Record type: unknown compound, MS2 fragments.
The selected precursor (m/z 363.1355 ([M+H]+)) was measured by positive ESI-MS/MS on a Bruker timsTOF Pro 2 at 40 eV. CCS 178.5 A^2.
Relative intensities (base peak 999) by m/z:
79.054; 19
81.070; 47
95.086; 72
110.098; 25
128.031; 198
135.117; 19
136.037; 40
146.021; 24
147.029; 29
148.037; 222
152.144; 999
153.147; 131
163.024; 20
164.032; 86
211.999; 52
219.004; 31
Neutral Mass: 362.1276
Precursor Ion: C16H22F3N2O2S+
Fragments: 211.999 C6H5F3NO2S+; 152.144 C10H18N+; 148.037 C6H5F3N+; 128.031 C6H4F2N+; 95.086 C7H11+
Formula: C16H21F3N2O2S
Groups: sulfonamide, pyridine, piperidine, trifluoromethyl
Smiles: C1N(S(=O)(=O)c2cccnc2C(F)(F)F)CCCC12CCCCC2
